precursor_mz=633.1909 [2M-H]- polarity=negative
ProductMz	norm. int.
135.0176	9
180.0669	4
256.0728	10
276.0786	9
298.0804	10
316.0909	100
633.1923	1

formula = C13H14F3N3O3
precursor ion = C26H27F6N6O6-
fragments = 316.0909 C13H13F3N3O3-; 298.0804 C13H11F3N3O2-; 256.0728 C13H10N3O3-
groups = carboxylic acid; amide; pyrazole; trifluoromethyl
smiles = O=C(NC1CC2CC(C(=O)O)CC21)c1[nH]ncc1C(F)(F)F
instrument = Bruker timsTOF Pro 2
collision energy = 20/40/60 eV combined
ccs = 229.2
